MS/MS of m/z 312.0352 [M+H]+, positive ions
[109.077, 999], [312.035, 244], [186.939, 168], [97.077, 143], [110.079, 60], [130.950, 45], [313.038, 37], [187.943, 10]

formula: C12H14BrN3O2
smiles: Cc1cc(Br)oc1C(=O)NCc1cnn(C)c1C
name: 5-bromo-N-[(1,5-dimethyl-1H-pyrazol-4-yl)methyl]-3-methylfuran-2-carboxamide
instrument: Bruker timsTOF Pro 2
collision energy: 20/40/60 eV combined
ccs: 170.0
